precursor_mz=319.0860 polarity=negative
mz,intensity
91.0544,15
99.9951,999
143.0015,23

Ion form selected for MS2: [M-H]-
So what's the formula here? C16H17ClN2O3
Give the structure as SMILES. c1c(Cl)cc(C(=O)NC(Cc2ccccc2)C(=O)O)n1CC
Which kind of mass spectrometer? Bruker timsTOF Pro 2
CE: 60 eV
CCS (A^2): 187.2
